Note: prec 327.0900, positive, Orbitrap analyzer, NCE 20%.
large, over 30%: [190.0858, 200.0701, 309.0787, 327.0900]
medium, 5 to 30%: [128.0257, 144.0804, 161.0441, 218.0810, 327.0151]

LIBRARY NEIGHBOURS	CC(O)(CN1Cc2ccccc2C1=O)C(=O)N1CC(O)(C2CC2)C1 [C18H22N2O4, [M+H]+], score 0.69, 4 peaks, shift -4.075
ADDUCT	[M+H]+
NEUTRAL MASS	326.0822
CANDIDATE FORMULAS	C18H15ClN2O2 (+1.6 ppm), C14H8F2N8 (-3.9 ppm), C9H19F4N2O2PS (-4.2 ppm); 40 CHNOPSFCl formulas within 5 ppm
FORMULA	C18H15ClN2O2
FRAGMENTS	309.0787 C18H14ClN2O+; 200.0701 C12H10NO2+; 144.0804 C10H10N+; 128.0257 C6H7ClN+
SMILES	Cc1ccc(-c2cc(CC(=O)Nc3ccc(Cl)cc3)no2)cc1
